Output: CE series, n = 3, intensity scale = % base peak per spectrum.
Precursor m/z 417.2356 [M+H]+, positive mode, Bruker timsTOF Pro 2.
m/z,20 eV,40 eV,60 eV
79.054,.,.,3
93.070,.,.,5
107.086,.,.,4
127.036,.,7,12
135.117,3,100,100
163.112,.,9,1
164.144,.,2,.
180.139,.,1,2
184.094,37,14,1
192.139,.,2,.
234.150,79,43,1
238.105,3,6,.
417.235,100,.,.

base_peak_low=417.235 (C24H31F2N2O2+); base_peak_high=135.117 (C10H15+)
1. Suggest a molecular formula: C24H30F2N2O2
2. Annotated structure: O=C(CCNC(=O)C12CC3CC(CC(C3)C1)C2)N(Cc1c(F)cccc1F)C1CC1
